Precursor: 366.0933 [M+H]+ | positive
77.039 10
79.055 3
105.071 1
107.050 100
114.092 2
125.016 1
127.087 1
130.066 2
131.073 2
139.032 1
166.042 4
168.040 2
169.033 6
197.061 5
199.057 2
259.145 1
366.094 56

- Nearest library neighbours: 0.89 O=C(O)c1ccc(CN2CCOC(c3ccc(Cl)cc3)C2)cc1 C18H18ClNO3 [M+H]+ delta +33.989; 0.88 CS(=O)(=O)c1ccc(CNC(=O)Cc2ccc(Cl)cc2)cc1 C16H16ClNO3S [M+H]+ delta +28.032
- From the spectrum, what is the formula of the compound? C18H20ClNO3S
- Exercise: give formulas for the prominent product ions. 169.033 C8H9O2S+, 166.042 C9H9ClN+, 107.050 C7H7O+, 77.039 C6H5+
- Neutral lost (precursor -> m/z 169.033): C10H12ClNO
- Structurally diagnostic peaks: 77.039 = phenyl
- Give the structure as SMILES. CS(=O)(=O)c1ccc(CN2CCOC(c3ccc(Cl)cc3)C2)cc1
- Instrument: Bruker timsTOF Pro 2
- CE: stepped 20/40/60 eV
- Collision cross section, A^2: 195.4
